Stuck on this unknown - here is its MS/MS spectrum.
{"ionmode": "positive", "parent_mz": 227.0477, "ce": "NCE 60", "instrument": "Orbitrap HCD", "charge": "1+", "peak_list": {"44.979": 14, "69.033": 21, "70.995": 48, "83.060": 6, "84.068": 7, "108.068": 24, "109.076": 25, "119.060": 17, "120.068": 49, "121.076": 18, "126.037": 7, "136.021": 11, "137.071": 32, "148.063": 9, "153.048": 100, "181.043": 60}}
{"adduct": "[M+H]+", "formula": "C9H10N2O3S", "smiles": "O=C(O)Cc1csc(N2CCCC2=O)n1"}
